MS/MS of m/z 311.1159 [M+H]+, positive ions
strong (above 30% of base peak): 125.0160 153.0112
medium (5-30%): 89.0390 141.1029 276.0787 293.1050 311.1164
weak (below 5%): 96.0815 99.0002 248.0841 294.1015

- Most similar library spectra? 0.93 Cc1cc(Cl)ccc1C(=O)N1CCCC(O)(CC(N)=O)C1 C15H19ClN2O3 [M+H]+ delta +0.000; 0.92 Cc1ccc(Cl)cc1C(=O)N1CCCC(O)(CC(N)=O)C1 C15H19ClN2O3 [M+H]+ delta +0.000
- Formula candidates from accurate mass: C15H19ClN2O3 (+0.7 ppm), C10H20Cl2N6O (+3.4 ppm), C13H24ClO4P (-4.7 ppm), C10H19FN4O4S (-8.0 ppm); 44 CHNOPSFCl formulas within 10 ppm
- Formula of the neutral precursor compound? C15H19ClN2O3
- Note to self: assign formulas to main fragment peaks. 293.1050 C15H18ClN2O2+; 276.0787 C15H15ClNO2+; 248.0841 C14H15ClNO+; 153.0112 C8H6ClO+; 141.1029 C7H13N2O+; 125.0160 C7H6Cl+; 96.0815 C6H10N+; 89.0390 C7H5+
- Annotated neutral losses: H2O (water) to 293.1050
- Connectivity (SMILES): Cc1c(Cl)cccc1C(=O)N1CCCC(O)(CC(N)=O)C1
- Instrument: Bruker timsTOF Pro 2
- Energy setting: 20/40/60 eV combined
- Collision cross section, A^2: 167.7
